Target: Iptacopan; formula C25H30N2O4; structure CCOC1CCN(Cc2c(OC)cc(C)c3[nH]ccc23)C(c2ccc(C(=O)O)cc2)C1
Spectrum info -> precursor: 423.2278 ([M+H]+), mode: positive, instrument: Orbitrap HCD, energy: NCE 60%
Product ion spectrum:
strong (>30%): 144.081 174.092
medium (5-30%): 146.096 162.091 172.087
